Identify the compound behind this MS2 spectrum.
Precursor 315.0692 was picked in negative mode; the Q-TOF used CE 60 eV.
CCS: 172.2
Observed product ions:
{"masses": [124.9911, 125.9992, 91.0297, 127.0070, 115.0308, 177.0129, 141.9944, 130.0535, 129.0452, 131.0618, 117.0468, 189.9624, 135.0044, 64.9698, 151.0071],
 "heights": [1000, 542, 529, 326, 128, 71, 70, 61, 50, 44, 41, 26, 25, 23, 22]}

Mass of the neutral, [M-H]- basis: 315.0692 + 1.0073 = 316.0765 Da
Formula: C12H17ClN4O2S, +1.3 ppm, RDBE 6 (one of 71 candidates at 10 ppm).
Annotated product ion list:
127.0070 C5H4ClN2-, loss of C7H12N2O2S
125.9992 C5H3ClN2-, loss of C7H13N2O2S
124.9911 C5H2ClN2-, loss of C7H14N2O2S
91.0297 C5H3N2-, loss of C7H13ClN2O2S
Match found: C12H17ClN4O2S / CCNc1ncc(S(=O)(=O)NC(CC)CC#N)cc1Cl
